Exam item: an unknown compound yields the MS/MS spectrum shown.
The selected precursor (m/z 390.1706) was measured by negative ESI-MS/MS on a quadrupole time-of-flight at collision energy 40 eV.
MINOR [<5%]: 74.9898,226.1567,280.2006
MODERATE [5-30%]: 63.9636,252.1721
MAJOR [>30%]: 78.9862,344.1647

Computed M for [M+HCOO]-: 390.1706 - 44.9982 = 345.1724
formula_candidates=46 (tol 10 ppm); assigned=C15H27N3O4S; error=+0.5 ppm; rdbe=4
Fragment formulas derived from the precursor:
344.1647 C15H26N3O4S-, loss of formic acid from the adduct (CH2O2)
280.2006 C15H26N3O2-, loss of CH2O4S
252.1721 C13H22N3O2-, loss of C3H6O4S
78.9862 CH3O2S-, loss of C15H25N3O4
63.9636 O2S-, loss of C16H28N3O4
Substructure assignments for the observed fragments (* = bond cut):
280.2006 *CCC(C*)NC(=O)N1CCCC(CN2CCOCC2)C1
Solution: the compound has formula C15H27N3O4S and SMILES C1(NC(=O)N2CCCC(CN3CCOCC3)C2)CCS(=O)(=O)C1.
